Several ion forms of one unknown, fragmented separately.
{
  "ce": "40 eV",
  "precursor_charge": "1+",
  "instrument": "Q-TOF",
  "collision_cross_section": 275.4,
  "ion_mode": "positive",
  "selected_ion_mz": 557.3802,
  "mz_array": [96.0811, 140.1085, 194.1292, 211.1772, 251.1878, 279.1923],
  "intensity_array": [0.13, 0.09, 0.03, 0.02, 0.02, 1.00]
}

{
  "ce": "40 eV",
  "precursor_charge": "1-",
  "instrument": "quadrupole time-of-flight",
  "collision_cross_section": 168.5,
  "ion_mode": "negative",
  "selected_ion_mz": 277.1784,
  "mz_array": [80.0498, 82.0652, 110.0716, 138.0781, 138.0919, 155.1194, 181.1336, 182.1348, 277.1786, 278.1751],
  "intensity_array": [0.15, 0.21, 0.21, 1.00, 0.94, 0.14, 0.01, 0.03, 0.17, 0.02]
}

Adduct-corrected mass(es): 278.1865 from 557.3802 as [2M+H]+, 278.1857 from 277.1784 as [M-H]-.
formula	C13H22N6O
fragments	from the [2M+H]+ precursor, 279.1923 C13H23N6O+; 140.1085 C8H14NO+; 96.0811 C6H10N+
smiles	CN1CCC(CC(=O)N2CCCC2c2nnn[nH]2)CC1
